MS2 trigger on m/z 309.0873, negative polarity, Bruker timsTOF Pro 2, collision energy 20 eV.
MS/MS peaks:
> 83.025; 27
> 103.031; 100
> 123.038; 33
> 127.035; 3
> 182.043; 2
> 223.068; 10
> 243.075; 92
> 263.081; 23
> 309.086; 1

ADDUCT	[M+HCOO]-
FORMULA	C11H12F4N2O
SMILES	O=C(NCCc1ccc(F)c(F)c1)NCC(F)F
